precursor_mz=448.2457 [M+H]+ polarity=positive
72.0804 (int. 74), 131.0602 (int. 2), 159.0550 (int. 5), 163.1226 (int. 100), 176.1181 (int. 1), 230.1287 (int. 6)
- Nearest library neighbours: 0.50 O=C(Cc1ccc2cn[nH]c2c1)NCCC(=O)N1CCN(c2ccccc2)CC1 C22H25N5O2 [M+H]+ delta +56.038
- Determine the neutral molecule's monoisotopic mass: 447.2383
- Formulas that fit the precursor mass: C20H40ClF2NO3S (-0.3 ppm), C24H29N7O2 (+0.3 ppm), C16H39ClFN7S2 (+0.7 ppm), C13H34FN9O5S (-0.8 ppm), C23H33N3O6 (+3.3 ppm); 58 CHNOPSFCl formulas within 5 ppm
- Give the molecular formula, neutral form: C24H29N7O2
- What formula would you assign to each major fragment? 230.1287 C13H16N3O+, 163.1226 C10H15N2+, 159.0550 C9H7N2O+, 72.0804 C4H10N+
- Structure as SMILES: CCCC(NC(=O)Cc1ccc(-n2cnnn2)cc1)C(=O)Nc1cccc(N2CCCC2)c1
- Instrument: Orbitrap ID-X
- Collision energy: NCE 30
